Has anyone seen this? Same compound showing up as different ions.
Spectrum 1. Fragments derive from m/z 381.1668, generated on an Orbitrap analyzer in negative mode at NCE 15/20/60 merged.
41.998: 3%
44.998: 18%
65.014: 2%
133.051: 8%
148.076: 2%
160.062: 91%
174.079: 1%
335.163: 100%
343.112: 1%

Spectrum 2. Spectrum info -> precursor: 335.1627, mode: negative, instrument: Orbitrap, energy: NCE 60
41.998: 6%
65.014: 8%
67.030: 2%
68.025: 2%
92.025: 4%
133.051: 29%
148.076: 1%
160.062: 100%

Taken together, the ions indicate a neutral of 336.1686 from 381.1668 as [M+HCOO]-; 336.1700 from 335.1627 as [M-H]-.
What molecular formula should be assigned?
C18H20N6O
Write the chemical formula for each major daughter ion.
from the [M-H]- precursor, 65.014 C3HN2-; 41.998 CNO-
Structure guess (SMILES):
c1cc(CC)ccc1C(=O)NCCNc1cc(-n2cccn2)ncn1
